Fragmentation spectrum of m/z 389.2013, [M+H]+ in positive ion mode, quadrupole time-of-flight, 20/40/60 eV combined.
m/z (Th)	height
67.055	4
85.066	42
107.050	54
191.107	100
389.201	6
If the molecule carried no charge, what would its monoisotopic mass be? 388.1933
From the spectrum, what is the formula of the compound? C20H28N4O2S
Which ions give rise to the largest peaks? 191.107 C12H15O2+; 107.050 C7H7O+; 85.066 C5H9O+; 67.055 C5H7+
Best-matching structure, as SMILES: c1cc(OCC2CCCO2)ccc1CN1CCN(c2nc(CC)ns2)CC1
